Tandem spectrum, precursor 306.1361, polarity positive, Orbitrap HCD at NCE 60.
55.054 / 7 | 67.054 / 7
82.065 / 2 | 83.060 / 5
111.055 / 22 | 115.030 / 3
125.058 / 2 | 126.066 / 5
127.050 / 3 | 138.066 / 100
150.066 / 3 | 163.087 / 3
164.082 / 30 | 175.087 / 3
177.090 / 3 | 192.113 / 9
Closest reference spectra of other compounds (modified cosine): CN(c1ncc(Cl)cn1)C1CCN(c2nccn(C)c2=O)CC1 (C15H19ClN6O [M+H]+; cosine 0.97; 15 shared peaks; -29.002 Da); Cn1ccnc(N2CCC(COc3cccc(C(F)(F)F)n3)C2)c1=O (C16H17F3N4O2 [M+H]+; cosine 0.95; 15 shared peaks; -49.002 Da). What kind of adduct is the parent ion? [M+H]+. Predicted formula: C14H16FN5O2. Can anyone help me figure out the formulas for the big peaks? 164.082 C8H10N3O+, 138.066 C6H8N3O+, 111.055 C5H7N2O+. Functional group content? piperidine; pyrimidine; aryl fluoride. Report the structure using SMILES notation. O(c1ncc(F)cn1)C1CCN(c2nccn(C)c2=O)CC1.
